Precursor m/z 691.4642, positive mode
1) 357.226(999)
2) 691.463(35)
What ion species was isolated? [2M+Na]+
What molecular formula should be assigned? C18H30N4O2
MS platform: Bruker timsTOF Pro 2
Collision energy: 20 eV
Collision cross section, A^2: 266.9
